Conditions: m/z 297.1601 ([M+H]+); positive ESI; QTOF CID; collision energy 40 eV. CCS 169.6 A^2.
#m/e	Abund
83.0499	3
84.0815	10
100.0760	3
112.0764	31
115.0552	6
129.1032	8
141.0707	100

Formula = C18H20N2O2
Groups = amide, benzene ring, pyrrolidine
Smiles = CC1CN(C(=O)Cc2cccc3ccccc23)CC1C(N)=O
